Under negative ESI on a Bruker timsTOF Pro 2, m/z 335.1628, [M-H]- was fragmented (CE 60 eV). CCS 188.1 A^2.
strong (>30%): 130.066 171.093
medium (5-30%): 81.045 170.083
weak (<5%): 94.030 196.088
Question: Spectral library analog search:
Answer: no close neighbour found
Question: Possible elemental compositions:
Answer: C15H29O6P (-0.3 ppm), C18H20N6O (+0.6 ppm), C12H25ClN6O3 (+7.2 ppm); 41 CHNOPSFCl formulas within 10 ppm
Question: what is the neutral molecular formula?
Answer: C18H20N6O
Question: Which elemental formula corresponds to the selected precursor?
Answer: C18H19N6O-
Question: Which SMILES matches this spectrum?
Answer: Cc1ccc(-c2cc(C(=O)NCc3nncn3C3CC3)n[nH]2)c(C)c1
Question: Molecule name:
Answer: N-[(4-cyclopropyl-4H-1,2,4-triazol-3-yl)methyl]-5-(2,4-dimethylphenyl)-1H-pyrazole-3-carboxamide
